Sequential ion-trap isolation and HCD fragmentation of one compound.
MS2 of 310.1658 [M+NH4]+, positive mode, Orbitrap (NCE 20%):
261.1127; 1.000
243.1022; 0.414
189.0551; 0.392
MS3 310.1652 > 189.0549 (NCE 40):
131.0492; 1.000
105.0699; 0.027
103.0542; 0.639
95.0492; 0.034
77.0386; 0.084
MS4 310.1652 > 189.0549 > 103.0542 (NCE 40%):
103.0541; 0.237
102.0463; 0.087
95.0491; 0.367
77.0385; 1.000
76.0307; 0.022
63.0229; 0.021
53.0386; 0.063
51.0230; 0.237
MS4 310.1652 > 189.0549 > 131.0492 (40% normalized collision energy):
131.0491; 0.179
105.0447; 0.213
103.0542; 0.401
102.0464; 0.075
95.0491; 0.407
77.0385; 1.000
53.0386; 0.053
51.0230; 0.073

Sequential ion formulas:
C16H24NO5+ -(C5H15NO2)-> C11H9O3+ -(C3H2O3)-> C8H7+
C16H24NO5+ -(C5H15NO2)-> C11H9O3+ -(C2H2O2)-> C9H7O+
Molecular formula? C16H20O5. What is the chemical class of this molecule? Phenylpropanoids and polyketides > Coumarins and derivatives. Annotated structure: COc1ccc2ccc(=O)oc2c1CC(O)C(C)(C)OC. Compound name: 8-(2-hydroxy-3-methoxy-3-methylbutyl)-7-methoxychromen-2-one. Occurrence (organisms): Murraya paniculata.
